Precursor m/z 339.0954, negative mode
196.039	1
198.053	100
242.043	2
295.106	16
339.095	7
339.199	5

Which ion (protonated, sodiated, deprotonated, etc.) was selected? [M-H]-
Possible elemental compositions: C14H20N4O2S2 (-0.3 ppm), C13H22ClFN2O3S (+0.9 ppm), C12H22FN2O4PS (+1.4 ppm), C16H15F3N2O3 (-2.4 ppm), C8H18Cl2N10O (-4.5 ppm); 45 CHNOPSFCl formulas within 5 ppm
Elemental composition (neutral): C16H15F3N2O3
Q: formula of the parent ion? C16H14F3N2O3-
Compound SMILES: Cn1c(C(=O)N2CCC(C(=O)O)C2)cc2cc(C(F)(F)F)ccc21
Instrument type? Orbitrap ID-X
CE: 30% (normalized)
